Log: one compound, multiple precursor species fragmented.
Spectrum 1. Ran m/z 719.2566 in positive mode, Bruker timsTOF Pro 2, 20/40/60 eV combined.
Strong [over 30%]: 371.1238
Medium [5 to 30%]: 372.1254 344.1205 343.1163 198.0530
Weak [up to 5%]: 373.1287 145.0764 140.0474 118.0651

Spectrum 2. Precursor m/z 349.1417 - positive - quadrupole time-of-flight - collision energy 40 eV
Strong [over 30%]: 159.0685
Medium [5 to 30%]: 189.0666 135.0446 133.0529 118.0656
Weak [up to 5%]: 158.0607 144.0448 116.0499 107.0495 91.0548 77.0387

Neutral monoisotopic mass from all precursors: 348.1337 from 719.2566 as [2M+Na]+; 348.1344 from 349.1417 as [M+H]+.
Formula:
C18H16N6O2
Peak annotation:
from the [M+H]+ precursor, 189.0666 C10H9N2O2+, 144.0448 C9H6NO+
Structural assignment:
C(c1noc(-c2ccc(OC)cc2)n1)n1nnc(-c2ccc(C)cc2)n1
